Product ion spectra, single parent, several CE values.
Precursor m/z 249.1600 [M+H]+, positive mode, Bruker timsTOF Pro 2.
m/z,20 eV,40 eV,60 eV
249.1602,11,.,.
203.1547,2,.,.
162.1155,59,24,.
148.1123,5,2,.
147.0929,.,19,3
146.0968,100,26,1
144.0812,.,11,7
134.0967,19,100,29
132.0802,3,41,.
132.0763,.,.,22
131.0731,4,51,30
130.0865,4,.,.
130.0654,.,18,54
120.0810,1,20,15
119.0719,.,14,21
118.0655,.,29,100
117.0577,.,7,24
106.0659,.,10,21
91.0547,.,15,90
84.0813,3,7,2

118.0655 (C8H8N+) becomes the base peak at high energy, while 146.0968 (C10H12N+) holds that role at low energy.
Annotated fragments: 162.1155 C10H14N2+; 147.0929 C9H11N2+; 146.0968 C10H12N+; 144.0812 C10H10N+; 134.0967 C9H12N+; 132.0802 C9H10N+; 131.0731 C9H9N+; 130.0654 C9H8N+. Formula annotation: C14H20N2O2. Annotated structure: O=C(O)C(CC)N1CCN(C)c2ccccc2C1.
